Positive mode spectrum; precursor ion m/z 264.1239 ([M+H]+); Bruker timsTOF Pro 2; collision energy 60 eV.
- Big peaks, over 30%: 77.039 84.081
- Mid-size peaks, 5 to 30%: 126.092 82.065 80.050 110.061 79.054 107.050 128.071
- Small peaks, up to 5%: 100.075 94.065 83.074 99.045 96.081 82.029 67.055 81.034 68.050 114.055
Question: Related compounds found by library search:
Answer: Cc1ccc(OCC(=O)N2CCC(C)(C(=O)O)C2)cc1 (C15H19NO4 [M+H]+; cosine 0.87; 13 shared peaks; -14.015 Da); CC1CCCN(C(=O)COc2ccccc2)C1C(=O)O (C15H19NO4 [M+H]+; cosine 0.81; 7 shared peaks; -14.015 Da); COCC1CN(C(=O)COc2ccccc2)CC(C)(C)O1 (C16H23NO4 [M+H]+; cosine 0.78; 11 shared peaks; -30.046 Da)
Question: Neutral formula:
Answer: C14H17NO4
Question: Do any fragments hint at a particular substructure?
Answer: 84.081 = tetrahydropyridinium (piperidine type), 77.039 = phenyl
Question: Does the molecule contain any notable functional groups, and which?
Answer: carboxylic acid; amide; benzene ring; piperidine
Question: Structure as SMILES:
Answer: O=C(O)C1CCCN(C(=O)COc2ccccc2)C1
